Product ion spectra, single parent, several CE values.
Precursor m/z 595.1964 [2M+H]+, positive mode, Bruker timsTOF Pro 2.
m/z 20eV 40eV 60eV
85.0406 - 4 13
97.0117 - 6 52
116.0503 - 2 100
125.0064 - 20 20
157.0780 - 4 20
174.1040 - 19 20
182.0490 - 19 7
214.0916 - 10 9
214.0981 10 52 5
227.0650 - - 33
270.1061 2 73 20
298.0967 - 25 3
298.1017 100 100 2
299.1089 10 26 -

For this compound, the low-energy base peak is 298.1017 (C16H16N3OS+) and the high-energy base peak is 116.0503 (C8H6N+).
FRAGMENTS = 298.1017 C16H16N3OS+, 270.1061 C15H16N3S+, 227.0650 C13H11N2S+, 214.0981 C12H12N3O+, 174.1040 C10H12N3+, 125.0064 C6H5OS+, 116.0503 C8H6N+, 97.0117 C5H5S+
FORMULA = C16H15N3OS
SMILES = N#Cc1cccc(CN2CCNC(=O)C2c2cccs2)c1
